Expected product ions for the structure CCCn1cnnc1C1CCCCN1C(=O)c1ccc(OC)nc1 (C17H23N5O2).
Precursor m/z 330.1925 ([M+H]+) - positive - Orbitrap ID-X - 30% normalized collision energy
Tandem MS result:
100.0620; 6 | 112.0865; 9 | 121.0652; 15 | 126.0779; 7 | 136.0390; 100 | 219.1131; 10 | 247.1193; 6 | 248.1157; 3
